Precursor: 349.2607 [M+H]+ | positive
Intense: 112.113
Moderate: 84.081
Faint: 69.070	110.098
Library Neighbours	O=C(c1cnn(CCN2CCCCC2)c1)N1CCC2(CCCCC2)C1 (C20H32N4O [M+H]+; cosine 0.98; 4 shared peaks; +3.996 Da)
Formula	C19H32N4O2
Fragments	112.113 C7H14N+, 84.081 C5H10N+
Rdbe	6
Smiles	O=C(NCC1(O)CCCCCC1)c1cnn(CCN2CCCCC2)c1
Instrument	Bruker timsTOF Pro 2
Collision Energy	60 eV
Ccs	201.3
